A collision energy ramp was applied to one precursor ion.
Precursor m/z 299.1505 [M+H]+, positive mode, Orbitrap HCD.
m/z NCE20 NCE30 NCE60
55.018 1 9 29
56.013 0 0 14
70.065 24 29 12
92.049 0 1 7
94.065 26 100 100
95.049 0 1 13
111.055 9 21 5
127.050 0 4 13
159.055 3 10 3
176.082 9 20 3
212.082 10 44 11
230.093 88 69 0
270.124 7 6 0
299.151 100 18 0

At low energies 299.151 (C16H19N4O2+) dominates the spectrum; 94.065 (C6H8N+) does so at high energies.
Composition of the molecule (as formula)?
C16H18N4O2
Structure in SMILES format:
O=C(Cc1noc(C2CC23CCNC3)n1)Nc1ccccc1
